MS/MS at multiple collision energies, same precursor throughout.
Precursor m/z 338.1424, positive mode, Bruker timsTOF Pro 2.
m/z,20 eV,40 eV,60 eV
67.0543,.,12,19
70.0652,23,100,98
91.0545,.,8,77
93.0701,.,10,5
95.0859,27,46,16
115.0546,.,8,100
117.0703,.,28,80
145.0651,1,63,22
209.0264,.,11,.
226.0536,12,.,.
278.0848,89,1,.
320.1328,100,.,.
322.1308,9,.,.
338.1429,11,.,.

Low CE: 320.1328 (C17H22NO3S+) most intense. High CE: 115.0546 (C9H7+) most intense.
What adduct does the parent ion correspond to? [M+H]+. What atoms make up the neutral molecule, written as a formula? C17H23NO4S. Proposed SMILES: Cc1ccc2c(c1)CC(C(=O)N1CCCC1CC(C)O)S2(=O)=O.
